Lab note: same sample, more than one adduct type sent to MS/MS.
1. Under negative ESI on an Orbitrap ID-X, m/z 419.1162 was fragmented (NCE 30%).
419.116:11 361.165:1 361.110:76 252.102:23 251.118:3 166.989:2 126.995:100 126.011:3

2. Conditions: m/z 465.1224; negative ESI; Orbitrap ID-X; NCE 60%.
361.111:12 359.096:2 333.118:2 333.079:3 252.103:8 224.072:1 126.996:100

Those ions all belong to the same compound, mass 420.1235 from 419.1162 as [M-H]-; 420.1242 from 465.1224 as [M+HCOO]-.
1. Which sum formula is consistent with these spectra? C24H21ClN2O3
2. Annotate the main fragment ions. from the [M-H]- precursor, 361.110 C22H18ClN2O-, 252.102 C16H14NO2-, 251.118 C16H15N2O-, 126.995 C6H4ClO-
3. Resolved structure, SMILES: c12ccc(NC(=O)COc3ccc(Cl)cc3)cc1N(C(=O)c1ccccc1)CCC2
